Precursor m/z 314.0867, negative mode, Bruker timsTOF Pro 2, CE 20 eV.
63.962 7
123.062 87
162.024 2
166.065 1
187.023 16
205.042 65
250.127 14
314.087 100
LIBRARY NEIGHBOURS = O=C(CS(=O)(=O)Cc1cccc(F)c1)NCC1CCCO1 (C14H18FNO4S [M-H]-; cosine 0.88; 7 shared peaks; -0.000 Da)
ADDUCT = [M-H]-
FORMULA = C14H18FNO4S
FRAGMENTS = 205.042 C7H11NO4S-, 63.962 O2S-
SMILES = C(c1ccc(F)cc1)S(=O)(=O)CC(=O)NCC1CCCO1
